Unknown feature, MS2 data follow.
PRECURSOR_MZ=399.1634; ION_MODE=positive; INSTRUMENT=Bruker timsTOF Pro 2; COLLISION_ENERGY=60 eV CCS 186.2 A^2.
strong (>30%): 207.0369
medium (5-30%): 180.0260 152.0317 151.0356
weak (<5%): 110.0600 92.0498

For [M+H]+ the neutral molecule weighs 399.1634 - 1.0073 = 398.1561.
Accurate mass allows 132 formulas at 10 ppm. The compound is C21H20F2N4O2 (+1.7 ppm, 13 rings plus double bonds).
Taking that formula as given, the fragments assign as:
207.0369 C10H5F2N2O+, loss of C11H16N2O
110.0600 C6H8NO+, loss of C15H13F2N3O
92.0498 C6H6N+, loss of C15H15F2N3O2
These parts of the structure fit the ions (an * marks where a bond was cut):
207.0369 *C(=O)c1c[nH]nc1-c1c(F)cccc1F
110.0600 *Oc1ccc(C)cn1
92.0498 *c1ccc(C)cn1
Answer: C21H20F2N4O2, Cc1ccc(OC2CCN(C(=O)c3c[nH]nc3-c3c(F)cccc3F)CC2)nc1
